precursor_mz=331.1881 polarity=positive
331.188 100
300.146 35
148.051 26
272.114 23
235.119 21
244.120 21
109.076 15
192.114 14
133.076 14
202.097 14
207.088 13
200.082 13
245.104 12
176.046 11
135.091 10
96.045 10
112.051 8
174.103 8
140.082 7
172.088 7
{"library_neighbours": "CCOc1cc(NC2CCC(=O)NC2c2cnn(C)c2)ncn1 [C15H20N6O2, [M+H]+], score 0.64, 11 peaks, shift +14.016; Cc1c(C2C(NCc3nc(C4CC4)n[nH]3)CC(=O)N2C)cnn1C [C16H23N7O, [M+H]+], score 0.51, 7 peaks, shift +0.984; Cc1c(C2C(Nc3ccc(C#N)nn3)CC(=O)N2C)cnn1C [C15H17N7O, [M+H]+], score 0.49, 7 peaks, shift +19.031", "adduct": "[M+H]+", "candidate_formulas": "C16H22N6O2 (+1.2 ppm), C13H26ClF3N4 (+3.1 ppm), C8H27ClN10S (-6.4 ppm), C18H31ClOS (+7.3 ppm), C9H27N6O5P (+8.4 ppm); 36 CHNOPSFCl formulas within 10 ppm", "formula": "C16H22N6O2", "precursor_ion": "C16H23N6O2+", "fragments": "300.146 C15H18N5O2+; 272.114 C13H14N5O2+; 244.120 C12H14N5O+; 235.119 C11H15N4O2+; 148.051 C7H6N3O+", "rdbe": "9", "smiles": "N1(C)C(=O)CC(Nc2cc(OCC)ncn2)C1c1cnn(C)c1C", "instrument": "Bruker timsTOF Pro 2", "collision_energy": "stepped 20/40/60 eV", "ccs": "178.3"}
